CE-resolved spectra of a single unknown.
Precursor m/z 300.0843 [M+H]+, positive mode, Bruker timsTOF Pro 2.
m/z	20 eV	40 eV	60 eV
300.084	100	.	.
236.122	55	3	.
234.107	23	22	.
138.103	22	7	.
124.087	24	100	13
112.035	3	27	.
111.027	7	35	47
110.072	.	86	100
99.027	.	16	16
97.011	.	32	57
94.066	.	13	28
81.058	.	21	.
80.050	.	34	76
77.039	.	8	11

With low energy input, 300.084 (C12H18N3O2S2+) is the prominent product ion; with high energy input, 110.072 (C5H8N3+) is.
1. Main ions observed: 124.087 C6H10N3+, 112.035 C6H8S+, 111.027 C6H7S+, 110.072 C5H8N3+, 99.027 C5H7S+, 97.011 C5H5S+, 94.066 C6H8N+, 80.050 C5H6N+
2. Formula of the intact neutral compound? C12H17N3O2S2
3. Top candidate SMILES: Cc1cc(S(=O)(=O)Nc2cc(C(C)C)n[nH]2)sc1C
